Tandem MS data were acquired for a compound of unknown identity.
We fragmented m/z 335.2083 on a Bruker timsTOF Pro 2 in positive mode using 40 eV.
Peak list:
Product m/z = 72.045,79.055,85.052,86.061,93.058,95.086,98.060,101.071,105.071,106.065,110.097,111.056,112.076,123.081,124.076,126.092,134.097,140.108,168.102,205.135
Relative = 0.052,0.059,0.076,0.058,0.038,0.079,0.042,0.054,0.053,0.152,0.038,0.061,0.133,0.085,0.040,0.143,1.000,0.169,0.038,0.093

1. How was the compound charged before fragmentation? [M+H]+
2. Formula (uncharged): C17H26N4O3
3. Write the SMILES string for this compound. O=C(Cn1cc(C2CCCCC2O)nn1)N1CCOCC1C1CC1
4. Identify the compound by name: 1-(3-cyclopropylmorpholin-4-yl)-2-[4-(2-hydroxycyclohexyl)-1H-1,2,3-triazol-1-yl]ethan-1-one
